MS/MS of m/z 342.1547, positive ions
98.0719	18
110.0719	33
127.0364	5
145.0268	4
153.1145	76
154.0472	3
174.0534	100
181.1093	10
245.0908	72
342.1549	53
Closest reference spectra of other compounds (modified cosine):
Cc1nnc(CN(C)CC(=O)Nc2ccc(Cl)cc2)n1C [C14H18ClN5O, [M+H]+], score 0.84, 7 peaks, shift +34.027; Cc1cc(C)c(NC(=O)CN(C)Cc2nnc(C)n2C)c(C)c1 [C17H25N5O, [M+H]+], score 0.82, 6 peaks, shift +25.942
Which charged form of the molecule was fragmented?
[M+H]+
Candidate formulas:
C12H20ClN9O (-1.5 ppm), C15H18F3N5O (+3.2 ppm), C10H25ClN7O2P (-6.3 ppm), C11H25FN5O2PS (+6.9 ppm), C14H22F3NO5 (+7.1 ppm); 43 CHNOPSFCl formulas within 10 ppm
What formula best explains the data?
C15H18F3N5O
Label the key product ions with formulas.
245.0908 C11H12F3N2O+, 174.0534 C8H7F3N+, 98.0719 C4H8N3+
The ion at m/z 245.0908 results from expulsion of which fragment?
C4H7N3
Ring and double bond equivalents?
8
Assigned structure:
Cc1nnc(CN(C)CC(=O)Nc2cccc(C(F)(F)F)c2)n1C
Which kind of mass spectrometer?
Bruker timsTOF Pro 2
Energy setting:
20/40/60 eV combined
Collision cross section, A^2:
170.6
